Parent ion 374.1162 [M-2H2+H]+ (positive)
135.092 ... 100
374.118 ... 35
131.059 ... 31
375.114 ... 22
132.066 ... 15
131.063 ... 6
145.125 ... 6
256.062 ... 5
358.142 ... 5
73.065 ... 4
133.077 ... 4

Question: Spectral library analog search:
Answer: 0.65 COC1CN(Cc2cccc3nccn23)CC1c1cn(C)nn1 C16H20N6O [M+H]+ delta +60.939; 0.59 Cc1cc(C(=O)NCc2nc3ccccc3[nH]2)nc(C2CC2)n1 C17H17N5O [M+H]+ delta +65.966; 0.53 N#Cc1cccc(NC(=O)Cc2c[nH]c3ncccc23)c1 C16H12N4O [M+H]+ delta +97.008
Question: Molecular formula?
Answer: C18H23N3O4S
Question: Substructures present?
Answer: sulfonamide, benzene ring, imidazole
Question: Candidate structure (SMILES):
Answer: CN(Cc1cn2c(n1)CCCC2)S(=O)(=O)c1ccc2c(c1)OCCCO2
Question: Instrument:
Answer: Bruker timsTOF Pro 2
Question: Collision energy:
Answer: 20 eV
Question: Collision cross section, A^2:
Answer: 189.6
